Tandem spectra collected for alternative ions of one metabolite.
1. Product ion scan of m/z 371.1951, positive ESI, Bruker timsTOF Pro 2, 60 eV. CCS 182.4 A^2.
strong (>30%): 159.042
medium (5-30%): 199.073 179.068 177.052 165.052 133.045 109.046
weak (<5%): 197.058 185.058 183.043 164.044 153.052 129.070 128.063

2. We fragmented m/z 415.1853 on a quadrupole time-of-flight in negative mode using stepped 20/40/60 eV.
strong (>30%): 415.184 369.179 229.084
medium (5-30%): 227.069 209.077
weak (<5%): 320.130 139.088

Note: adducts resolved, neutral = 370.1878 from 371.1951 as [M+H]+, 370.1871 from 415.1853 as [M+HCOO]-.
{"formula": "C19H25F3N2O2", "fragments": "from the [M+H]+ precursor, 199.073 C11H10F3+, 185.058 C10H8F3+, 183.043 C10H6F3+, 159.042 C8H6F3+, 129.070 C10H9+", "smiles": "CC(NC(=O)NCC1(c2cccc(C(F)(F)F)c2)CCOCC1)C1CC1"}
